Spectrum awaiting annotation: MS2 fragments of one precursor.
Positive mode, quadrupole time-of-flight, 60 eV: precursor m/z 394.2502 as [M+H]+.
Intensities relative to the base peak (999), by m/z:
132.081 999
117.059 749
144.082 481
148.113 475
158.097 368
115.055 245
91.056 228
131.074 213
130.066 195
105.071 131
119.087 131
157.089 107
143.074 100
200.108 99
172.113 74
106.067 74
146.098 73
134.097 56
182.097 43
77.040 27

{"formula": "C24H31N3O2", "smiles": "Cc1cc(C)c(N2CCC(Nc3ccccc3CN3CCOCC3)C2=O)c(C)c1"}
